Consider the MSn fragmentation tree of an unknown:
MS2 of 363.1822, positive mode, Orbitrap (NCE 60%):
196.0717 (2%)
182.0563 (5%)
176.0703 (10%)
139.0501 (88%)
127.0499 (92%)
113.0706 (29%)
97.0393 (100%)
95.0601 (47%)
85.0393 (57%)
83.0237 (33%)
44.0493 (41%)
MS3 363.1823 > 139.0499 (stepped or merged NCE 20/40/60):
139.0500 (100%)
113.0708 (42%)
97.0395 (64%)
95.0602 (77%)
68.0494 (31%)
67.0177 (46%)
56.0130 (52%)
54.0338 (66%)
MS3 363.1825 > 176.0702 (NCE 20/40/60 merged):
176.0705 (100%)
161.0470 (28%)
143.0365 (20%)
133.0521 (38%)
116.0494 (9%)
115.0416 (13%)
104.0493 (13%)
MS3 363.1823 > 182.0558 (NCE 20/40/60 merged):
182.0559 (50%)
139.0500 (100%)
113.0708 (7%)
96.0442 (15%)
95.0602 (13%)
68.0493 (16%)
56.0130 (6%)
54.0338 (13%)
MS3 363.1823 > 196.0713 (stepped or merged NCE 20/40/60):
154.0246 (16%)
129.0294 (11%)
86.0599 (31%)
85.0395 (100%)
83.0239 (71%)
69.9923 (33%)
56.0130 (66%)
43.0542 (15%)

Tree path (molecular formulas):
C18H24FN4O3+ -(C12H17FN2O)-> C6H7N2O2+
C18H24FN4O3+ -(C11H16FN)-> C7H8N3O3+
C18H24FN4O3+ -(C10H14FN)-> C8H10N3O3+
In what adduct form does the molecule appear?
[M+H]+
Write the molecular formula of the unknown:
C18H23FN4O3
Compound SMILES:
CCc1ccc(NC(=O)N2CCC3(C2)NC(=O)N(C(C)C)C3=O)cc1F
